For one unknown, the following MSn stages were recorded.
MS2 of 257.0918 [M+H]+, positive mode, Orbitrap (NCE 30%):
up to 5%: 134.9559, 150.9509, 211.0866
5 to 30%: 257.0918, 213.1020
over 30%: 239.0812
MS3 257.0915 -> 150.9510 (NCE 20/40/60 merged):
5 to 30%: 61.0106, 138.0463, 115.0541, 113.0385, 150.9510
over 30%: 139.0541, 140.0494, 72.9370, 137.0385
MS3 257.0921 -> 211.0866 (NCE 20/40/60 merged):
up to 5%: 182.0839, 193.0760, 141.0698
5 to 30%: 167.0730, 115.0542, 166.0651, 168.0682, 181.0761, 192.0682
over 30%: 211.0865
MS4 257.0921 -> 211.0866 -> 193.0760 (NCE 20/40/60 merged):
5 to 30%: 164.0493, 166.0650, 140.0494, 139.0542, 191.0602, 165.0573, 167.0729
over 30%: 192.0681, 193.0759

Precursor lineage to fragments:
C14H13N2O3+ -(CH2O2)-> C13H11N2O+ -(H2O)-> C13H9N2+
Which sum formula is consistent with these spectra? C14H12N2O3
Inferred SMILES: Cc1cccc(C(=O)O)c1NC(=O)c1ccncc1
